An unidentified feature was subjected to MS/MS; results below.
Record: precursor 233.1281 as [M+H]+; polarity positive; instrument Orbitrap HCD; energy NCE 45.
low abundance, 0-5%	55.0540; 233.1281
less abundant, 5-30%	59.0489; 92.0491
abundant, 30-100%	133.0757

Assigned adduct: [M+H]+. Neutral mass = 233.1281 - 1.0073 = 232.1208 Da.
Got 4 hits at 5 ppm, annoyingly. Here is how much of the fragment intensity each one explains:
C13H16N2O2 -1.5 ppm, 100%
C8H16F4N2O +4.1 ppm, 5%
C6H16N8S -4.5 ppm, 8%
Anyone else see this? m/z 133.0757 fits C8H9N2+ from C13H16N2O2 but nothing from C6H16N8S.
Assigned: C13H16N2O2; ppm error -1.5; rings + double bonds 7.
Assigned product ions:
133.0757 C8H9N2+, loss of C5H8O2
59.0489 C3H7O+, loss of C10H10N2O
55.0540 C4H7+, loss of C9H10N2O2
Candidate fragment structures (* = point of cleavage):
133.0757 *n1c(C)nc2ccccc21
55.0540 *C(*)C(C)C
The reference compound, Cc1nc2ccccc2n1C(C(=O)O)C(C)C, has the formula C13H16N2O2.
